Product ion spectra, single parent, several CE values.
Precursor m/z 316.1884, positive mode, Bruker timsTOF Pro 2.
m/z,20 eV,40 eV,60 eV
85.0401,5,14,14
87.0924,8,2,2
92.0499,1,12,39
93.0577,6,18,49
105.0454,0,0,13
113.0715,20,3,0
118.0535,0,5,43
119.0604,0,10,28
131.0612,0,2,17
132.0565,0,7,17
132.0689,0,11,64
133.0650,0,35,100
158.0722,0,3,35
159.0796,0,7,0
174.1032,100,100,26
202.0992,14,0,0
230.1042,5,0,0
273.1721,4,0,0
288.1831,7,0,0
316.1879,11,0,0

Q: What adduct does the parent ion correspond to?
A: [M+H]+
Q: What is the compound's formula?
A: C15H21N7O
Q: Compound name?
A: 1-[(3S)-3-aminopyrrolidin-1-yl]-2-[(1-phenyl-1H-1,2,3,4-tetrazol-5-yl)amino]butan-1-one
Q: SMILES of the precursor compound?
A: NC1CCN(C(=O)C(CC)Nc2nnnn2-c2ccccc2)C1
